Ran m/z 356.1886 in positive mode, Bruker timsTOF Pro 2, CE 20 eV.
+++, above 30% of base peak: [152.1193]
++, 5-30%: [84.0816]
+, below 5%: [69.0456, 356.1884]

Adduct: [M+H]+
Formula: C19H22FN5O
Fragments: 84.0816 C5H10N+
Rdbe: 11
Name: N-[2-(6-fluoro-1H-indol-3-yl)ethyl]-2-(1H-imidazol-2-yl)piperidine-1-carboxamide
Smiles: c12ccc(F)cc1[nH]cc2CCNC(=O)N1CCCCC1c1ncc[nH]1
